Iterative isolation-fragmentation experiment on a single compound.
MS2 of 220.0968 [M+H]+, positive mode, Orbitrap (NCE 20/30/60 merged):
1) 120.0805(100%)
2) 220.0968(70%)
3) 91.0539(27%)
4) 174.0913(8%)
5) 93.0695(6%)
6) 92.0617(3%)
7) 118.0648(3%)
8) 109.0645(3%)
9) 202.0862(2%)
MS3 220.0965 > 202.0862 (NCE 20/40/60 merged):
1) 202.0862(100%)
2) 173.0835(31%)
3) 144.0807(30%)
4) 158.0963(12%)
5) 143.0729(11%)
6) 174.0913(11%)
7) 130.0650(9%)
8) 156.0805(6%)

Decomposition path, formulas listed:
C12H14NO3+ -(H2O)-> C12H12NO2+
FORMULA: C12H13NO3
SMILES: Cc1ccccc1N1CC(C(=O)O)CC1=O
